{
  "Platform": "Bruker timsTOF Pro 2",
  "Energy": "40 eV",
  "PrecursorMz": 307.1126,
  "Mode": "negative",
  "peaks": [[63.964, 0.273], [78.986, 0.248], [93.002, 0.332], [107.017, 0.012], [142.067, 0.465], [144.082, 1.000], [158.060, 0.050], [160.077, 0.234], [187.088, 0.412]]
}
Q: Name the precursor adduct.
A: [M-H]-
Q: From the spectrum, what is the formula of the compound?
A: C15H20N2O3S
Q: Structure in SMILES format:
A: CCS(=O)(=O)CCNC(=O)Cc1c[nH]c2cc(C)ccc12
